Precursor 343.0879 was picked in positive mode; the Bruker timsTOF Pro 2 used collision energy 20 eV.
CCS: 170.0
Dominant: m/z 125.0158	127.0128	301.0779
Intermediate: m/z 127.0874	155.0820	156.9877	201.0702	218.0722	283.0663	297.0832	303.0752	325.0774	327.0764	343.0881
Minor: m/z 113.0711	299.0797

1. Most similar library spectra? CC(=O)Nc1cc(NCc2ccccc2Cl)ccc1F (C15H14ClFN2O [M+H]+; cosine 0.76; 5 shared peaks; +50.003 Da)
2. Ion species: [M+H]+
3. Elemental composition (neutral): C15H19ClN2O3S
4. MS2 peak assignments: 325.0774 C15H18ClN2O2S+; 301.0779 C13H18ClN2O2S+; 297.0832 C14H18ClN2OS+; 283.0663 C13H16ClN2OS+; 156.9877 C7H6ClS+; 155.0820 C7H11N2O2+; 127.0874 C6H11N2O+; 125.0158 C7H6Cl+
5. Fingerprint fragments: 125.0158 = chlorobenzyl
6. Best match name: 1-(4-acetylpiperazin-1-yl)-2-[(2-chlorophenyl)methanesulfinyl]ethan-1-one
7. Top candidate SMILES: CC(=O)N1CCN(C(=O)CS(=O)Cc2ccccc2Cl)CC1
